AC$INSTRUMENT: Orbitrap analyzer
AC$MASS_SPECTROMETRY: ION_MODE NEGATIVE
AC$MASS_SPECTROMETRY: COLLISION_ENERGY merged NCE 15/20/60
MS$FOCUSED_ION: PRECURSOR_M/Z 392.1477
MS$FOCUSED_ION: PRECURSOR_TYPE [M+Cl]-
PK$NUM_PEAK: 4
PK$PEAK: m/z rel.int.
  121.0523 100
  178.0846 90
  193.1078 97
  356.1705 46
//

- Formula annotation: C18H23N5O3
- Fragment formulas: 356.1705 C18H22N5O3-; 193.1078 C9H13N4O-; 178.0846 C8H10N4O-
- Neutral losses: ClH (hydrogen chloride) to 356.1705
- RDBE: 10
- Give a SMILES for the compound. O(C)c1ccc(NC(=O)Nc2cnc(OC)nc2N2CCCC2)c(C)c1
